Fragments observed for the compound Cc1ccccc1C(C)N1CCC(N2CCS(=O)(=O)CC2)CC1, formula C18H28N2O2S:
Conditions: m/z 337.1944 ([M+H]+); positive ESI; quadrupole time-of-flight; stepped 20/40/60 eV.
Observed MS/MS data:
77.0386  3 C6H5+ / 84.0808  10 C5H10N+ / 91.0544  20 C7H7+ / 93.0701  2 C7H9+ / 103.0544  4 C8H7+ / 104.0620  4 C8H8+ / 115.0547  3 C9H7+ / 117.0703  13 C9H9+ / 119.0860  100 C9H11+ / 202.1596  2 C14H20N+ / 219.1168  17 / 337.1945  19 C18H29N2O2S+
Ion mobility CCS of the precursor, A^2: 176.5
